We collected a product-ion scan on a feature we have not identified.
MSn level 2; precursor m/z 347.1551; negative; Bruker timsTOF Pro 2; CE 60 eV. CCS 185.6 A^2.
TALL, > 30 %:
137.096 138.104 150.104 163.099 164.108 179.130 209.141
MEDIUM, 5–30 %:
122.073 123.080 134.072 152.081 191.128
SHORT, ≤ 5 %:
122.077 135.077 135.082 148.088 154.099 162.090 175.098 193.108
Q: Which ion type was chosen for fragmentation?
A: [M-H]-
Q: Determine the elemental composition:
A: C17H24N4O2S
Q: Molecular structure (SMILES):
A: CC(C)(C)c1n[nH]c(C2CN(C(=O)CCc3cccs3)CCO2)n1
